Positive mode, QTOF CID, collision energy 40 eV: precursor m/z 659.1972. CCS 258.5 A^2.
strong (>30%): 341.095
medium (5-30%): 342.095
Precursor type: [2M+Na]+. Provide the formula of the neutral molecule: C16H18N2O3S. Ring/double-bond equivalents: 9.
